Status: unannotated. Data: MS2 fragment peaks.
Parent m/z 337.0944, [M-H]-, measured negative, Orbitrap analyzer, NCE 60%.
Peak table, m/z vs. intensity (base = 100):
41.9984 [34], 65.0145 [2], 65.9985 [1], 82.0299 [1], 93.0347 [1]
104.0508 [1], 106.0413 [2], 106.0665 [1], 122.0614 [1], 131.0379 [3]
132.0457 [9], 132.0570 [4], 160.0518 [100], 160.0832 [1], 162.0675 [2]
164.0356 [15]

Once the [M-H]- adduct is accounted for, M = 337.0944 + 1.0073 = 338.1017 Da.
Of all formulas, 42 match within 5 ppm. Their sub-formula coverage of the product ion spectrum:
C17H14N4O4 +0.5 ppm, 100%
C10H14N10O2S -1.5 ppm, 100%
C14H15FN4O5 -2.9 ppm, 100%
C12H15ClN8O2 +3.0 ppm, 100%
C11H15N8O3P +3.6 ppm, 100%
Parsimony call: C17H14N4O4 (+0.5 ppm, RDBE 13) beats C10H14N10O2S, which covers the fragments equally but needs more heteroatom kinds.
Explaining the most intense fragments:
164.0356 C8H6NO3-, loss of C9H7N3O
160.0518 C8H6N3O-, loss of C9H7NO3
132.0570 C7H6N3-, loss of C10H7NO4
132.0457 C8H6NO-, loss of C9H7N3O3
131.0379 C8H5NO-, loss of C9H8N3O3
41.9984 CNO-, loss of C16H13N3O3; cyanate
Verdict: O=C(c1ccc2c(c1)OCO2)N1CCc2nc3cc[nH]n3c(=O)c2C1 (formula C17H14N4O4).
